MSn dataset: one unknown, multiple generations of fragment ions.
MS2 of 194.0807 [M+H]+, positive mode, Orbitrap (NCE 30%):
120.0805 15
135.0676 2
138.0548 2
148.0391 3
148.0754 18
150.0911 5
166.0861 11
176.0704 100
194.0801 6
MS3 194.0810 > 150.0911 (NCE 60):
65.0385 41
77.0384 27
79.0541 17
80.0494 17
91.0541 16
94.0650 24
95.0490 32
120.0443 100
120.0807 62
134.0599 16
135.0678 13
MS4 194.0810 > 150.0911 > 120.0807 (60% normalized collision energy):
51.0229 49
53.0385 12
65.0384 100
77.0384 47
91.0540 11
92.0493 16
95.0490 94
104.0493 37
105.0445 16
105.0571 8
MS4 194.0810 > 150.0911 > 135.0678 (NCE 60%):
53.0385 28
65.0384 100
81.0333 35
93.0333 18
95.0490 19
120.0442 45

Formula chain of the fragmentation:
C10H12NO3+ -(CO2)-> C9H12NO+ -(CH2O)-> C8H10N+
C10H12NO3+ -(CO2)-> C9H12NO+ -(CH3)-> C8H9NO+
State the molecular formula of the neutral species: C10H11NO3
Deduced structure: CN1CCOc2c(C(=O)O)cccc21
